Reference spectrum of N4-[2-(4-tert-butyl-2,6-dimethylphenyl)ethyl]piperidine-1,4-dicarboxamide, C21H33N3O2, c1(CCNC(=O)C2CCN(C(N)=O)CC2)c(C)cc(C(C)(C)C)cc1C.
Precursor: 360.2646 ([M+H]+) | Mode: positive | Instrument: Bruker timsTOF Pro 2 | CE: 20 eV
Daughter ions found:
m/z 287.1758;100 [C17H23N2O2+]  360.2650;54 [C21H34N3O2+]  343.2389;32 [C21H31N2O2+]  189.1642;9 [C14H21+]  181.0977;4 [C9H13N2O2+]  112.0763;3 [C6H10NO+]  133.1015;2 [C10H13+]
Collision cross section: 191.0
